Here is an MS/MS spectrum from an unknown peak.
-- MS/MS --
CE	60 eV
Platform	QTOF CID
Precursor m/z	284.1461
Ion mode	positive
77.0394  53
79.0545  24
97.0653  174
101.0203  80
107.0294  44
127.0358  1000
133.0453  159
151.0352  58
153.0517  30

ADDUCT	[M+H]+
FORMULA	C15H19F2NO2
SMILES	C(NC(=O)C1CC1(C)C)C(O)Cc1ccc(F)cc1F
